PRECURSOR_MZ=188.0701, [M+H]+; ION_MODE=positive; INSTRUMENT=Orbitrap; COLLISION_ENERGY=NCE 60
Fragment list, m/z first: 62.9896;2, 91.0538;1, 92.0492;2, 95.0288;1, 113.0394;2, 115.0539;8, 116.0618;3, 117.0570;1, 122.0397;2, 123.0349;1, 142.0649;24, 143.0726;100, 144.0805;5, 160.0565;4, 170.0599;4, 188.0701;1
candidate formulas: C6H10ClN5 (+1.9 ppm), C11H9NO2 (-2.7 ppm), C6H9F4NO (+4.3 ppm)
formula: C11H9NO2
rdbe: 8
smiles: O=C(O)Cc1ccc2cnccc2c1
name: 2-(isoquinolin-6-yl)acetic acid
